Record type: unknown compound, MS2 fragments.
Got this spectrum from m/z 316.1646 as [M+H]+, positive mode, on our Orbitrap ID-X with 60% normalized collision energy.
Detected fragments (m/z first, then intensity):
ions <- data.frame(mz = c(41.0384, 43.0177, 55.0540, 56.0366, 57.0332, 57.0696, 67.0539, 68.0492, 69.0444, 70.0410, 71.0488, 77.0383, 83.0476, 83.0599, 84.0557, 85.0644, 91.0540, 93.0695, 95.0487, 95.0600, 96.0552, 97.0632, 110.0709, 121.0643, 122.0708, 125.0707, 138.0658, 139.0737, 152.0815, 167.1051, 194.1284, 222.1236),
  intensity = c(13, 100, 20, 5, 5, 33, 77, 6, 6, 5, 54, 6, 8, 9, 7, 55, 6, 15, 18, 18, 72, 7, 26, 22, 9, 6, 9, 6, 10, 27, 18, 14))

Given [M+H]+, one obtains M = 316.1646 - 1.0073 = 315.1573 Da.
5 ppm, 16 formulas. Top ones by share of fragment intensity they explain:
C11H22N7O2P +0.2 ppm, 100%
C12H22ClN7O -0.4 ppm, 100%
C10H18FN9O2 +1.8 ppm, 98%
C17H21N3O3 -3.1 ppm, 100%
C15H20F3N3O +4.7 ppm, 98%
Parsimony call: C17H21N3O3 (-3.1 ppm, RDBE 9) beats C11H22N7O2P, which covers the fragments equally but needs more heteroatom kinds.
Key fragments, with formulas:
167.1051 C8H13N3O+, loss of C9H9O2
96.0552 C4H6N3+, loss of C13H16O3
85.0644 C5H9O+, loss of C12H13N3O2
71.0488 C4H7O+, loss of C13H15N3O2
67.0539 C5H7+, loss of C12H15N3O3
57.0696 C4H9+, loss of C13H13N3O3; butyl cation
43.0177 C2H3O+, loss of C15H19N3O2
Everything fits CC(Oc1ccccc1)C(=O)Nc1cnn(CC2CCCO2)c1, a C17H21N3O3 molecule.
